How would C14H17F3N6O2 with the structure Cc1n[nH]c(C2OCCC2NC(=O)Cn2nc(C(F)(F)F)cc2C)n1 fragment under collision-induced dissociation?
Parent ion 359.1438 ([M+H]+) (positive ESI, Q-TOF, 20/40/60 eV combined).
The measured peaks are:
DOMINANT (above 30% of base peak) at m/z 359.1445.
INTERMEDIATE (5-30%) at m/z 124.0874	151.0983	163.0482	152.0840	341.1337	339.1383.
